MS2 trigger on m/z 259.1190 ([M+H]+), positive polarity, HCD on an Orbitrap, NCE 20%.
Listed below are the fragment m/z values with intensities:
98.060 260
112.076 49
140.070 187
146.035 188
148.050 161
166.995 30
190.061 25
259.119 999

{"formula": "C13H14N4O2", "groups": "amide, morpholine, pyrazole", "smiles": "O=C(c1cnn2ccncc12)N1CCOCC12CC2"}
